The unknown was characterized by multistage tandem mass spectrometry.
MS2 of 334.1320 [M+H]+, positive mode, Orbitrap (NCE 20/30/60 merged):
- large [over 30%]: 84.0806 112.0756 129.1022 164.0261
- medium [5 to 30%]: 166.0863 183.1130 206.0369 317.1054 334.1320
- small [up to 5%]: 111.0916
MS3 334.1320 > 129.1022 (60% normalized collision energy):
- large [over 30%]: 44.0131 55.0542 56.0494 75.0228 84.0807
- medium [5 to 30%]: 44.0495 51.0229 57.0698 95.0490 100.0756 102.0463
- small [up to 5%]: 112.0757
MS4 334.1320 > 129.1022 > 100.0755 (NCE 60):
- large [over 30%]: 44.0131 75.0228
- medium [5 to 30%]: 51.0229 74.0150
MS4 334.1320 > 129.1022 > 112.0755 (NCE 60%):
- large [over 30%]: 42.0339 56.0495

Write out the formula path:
C17H21ClN3O2+ -(C11H8ClNO)-> C6H13N2O+ -(CH3N)-> C5H10NO+
C17H21ClN3O2+ -(C11H8ClNO)-> C6H13N2O+ -(H3N)-> C6H10NO+
Top-ranked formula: C17H20ClN3O2. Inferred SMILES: NC(=O)C1CCCN(C(=O)CCn2ccc3cc(Cl)ccc32)C1.
